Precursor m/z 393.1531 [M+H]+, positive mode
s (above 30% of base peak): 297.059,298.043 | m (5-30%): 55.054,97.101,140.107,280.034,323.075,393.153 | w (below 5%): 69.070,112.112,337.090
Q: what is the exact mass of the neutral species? 392.1460. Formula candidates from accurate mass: C19H19F3N4O2 (-0.5 ppm), C24H22ClFN2 (+0.7 ppm), C17H24N6OS2 (+1.3 ppm), C18H23F3O6 (+2.9 ppm); 68 CHNOPSFCl formulas within 5 ppm. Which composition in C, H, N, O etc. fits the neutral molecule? C19H19F3N4O2. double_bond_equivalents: 11. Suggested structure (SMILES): CC1CCCC(C)N1C(=O)c1cc2nc(-c3ccco3)cc(C(F)(F)F)n2n1. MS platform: Orbitrap ID-X. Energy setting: NCE 30.
